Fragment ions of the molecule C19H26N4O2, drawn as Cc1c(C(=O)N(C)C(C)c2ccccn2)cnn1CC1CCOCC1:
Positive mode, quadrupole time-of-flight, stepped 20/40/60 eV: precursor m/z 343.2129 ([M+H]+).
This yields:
high: m/z 99.0805 [C6H11O+], 207.1131 [C11H15N2O2+], 343.2131 [C19H27N4O2+]
mid: m/z 81.0699 [C6H9+], 106.0652 [C7H8N+], 109.0398 [C5H5N2O+], 176.1185 [C10H14N3+]
